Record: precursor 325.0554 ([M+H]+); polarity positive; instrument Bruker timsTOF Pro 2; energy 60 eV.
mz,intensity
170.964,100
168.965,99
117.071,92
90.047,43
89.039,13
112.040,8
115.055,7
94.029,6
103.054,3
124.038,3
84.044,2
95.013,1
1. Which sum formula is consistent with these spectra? C14H17BrN2O2
2. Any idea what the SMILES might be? CC(CNC(=O)C1CC1C(N)=O)c1ccc(Br)cc1
